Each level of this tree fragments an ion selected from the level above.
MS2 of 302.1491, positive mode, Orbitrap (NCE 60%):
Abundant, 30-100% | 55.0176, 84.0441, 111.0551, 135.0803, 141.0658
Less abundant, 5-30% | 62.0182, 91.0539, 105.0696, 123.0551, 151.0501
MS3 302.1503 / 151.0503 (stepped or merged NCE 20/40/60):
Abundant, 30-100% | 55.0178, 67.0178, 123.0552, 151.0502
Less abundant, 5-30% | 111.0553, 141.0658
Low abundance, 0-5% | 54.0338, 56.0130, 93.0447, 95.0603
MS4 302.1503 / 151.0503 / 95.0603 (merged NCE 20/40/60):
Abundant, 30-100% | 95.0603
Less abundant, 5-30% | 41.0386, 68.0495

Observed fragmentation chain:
C16H20N3O3+, minus C9H13NO gives C7H7N2O2+, minus C2O2 gives C5H7N2+
- Which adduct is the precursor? [M+H]+
- Deduce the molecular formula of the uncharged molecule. C16H19N3O3
- Annotated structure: COc1ccccc1CCNC(=O)Cn1cnc(C)cc1=O
